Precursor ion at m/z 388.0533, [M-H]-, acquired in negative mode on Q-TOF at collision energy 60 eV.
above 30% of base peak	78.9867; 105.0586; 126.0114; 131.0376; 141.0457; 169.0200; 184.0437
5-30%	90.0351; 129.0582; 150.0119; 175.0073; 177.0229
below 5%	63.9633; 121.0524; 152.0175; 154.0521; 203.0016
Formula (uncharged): C18H16ClN3O3S. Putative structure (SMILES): Cc1c(NC(=O)c2cnn(-c3ccccc3Cl)c2)cccc1S(C)(=O)=O.
